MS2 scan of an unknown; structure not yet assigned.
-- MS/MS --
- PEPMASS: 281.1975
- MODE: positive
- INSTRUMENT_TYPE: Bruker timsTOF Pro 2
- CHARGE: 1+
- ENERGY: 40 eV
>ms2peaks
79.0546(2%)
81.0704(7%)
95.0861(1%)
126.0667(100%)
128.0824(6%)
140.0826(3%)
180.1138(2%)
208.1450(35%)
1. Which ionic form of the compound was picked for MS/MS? [M+H]+
2. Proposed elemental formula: C14H24N4O2
3. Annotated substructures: amide
4. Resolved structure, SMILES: Cn1nc(CC2CCCCC2NC(=O)CC)n(C)c1=O
